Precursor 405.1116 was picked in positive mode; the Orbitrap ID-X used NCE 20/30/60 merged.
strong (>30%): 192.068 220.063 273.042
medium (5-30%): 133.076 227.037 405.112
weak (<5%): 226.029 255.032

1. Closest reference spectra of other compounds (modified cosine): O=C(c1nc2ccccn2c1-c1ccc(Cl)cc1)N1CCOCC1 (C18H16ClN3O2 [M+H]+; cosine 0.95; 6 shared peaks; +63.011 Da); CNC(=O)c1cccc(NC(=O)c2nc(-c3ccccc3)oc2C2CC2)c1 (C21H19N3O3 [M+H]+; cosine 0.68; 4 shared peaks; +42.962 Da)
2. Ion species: [M+H]+
3. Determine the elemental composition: C22H17ClN4O2
4. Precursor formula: C22H18ClN4O2+
5. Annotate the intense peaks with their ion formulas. 255.032 C14H8ClN2O+; 227.037 C13H8ClN2+; 192.068 C13H8N2+; 133.076 C8H9N2+
6. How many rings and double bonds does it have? 16
7. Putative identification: 3-(4-CHLOROPHENYL)-N-(4-ACETAMIDOPHENYL)IMIDAZO[1,2-A]PYRIDINE-2-CARBOXAMIDE
8. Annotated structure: c1cc(NC(=O)c2nc3ccccn3c2-c2ccc(Cl)cc2)ccc1NC(C)=O
